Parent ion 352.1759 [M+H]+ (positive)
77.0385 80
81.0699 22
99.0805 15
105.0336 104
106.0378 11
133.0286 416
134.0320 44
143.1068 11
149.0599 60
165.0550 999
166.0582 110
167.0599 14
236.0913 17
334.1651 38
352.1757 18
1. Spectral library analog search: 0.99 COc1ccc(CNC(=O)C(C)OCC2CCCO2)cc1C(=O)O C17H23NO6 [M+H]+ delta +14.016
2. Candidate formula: C18H25NO6
3. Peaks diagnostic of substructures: 105.0336 = benzoyl, 77.0385 = phenyl
4. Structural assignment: COc1ccc(CNC(=O)C(C)OCC2CCCCO2)cc1C(=O)O
5. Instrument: Bruker timsTOF Pro 2
6. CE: stepped 20/40/60 eV
7. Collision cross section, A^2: 183.8
